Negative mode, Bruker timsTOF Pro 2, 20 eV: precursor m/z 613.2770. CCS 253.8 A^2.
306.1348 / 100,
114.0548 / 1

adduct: [2M-H]-
formula: C16H21NO5
precursor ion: C32H41N2O10-
groups: carboxylic acid; amide; methoxy; benzene ring; pyrrolidine
smiles: COc1cc(CCC(=O)N2CCC(C(=O)O)C2)cc(OC)c1
name: 1-[3-(3,5-dimethoxyphenyl)propanoyl]pyrrolidine-3-carboxylic acid
